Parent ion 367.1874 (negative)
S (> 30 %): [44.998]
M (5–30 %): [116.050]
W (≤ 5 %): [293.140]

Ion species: [M+HCOO]-. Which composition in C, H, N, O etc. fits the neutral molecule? C17H26N2O4. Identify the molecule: 1-[(2-HYDROXY-3-METHOXYPROPYL)(2-HYDROXYETHYL)AMINO]-3-(1H-INDOL-1-YL)PROPAN-2-OL. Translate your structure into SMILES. OCCN(CC(O)COC)CC(O)Cn1ccc2ccccc21. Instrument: Orbitrap ID-X. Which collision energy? NCE 60%.
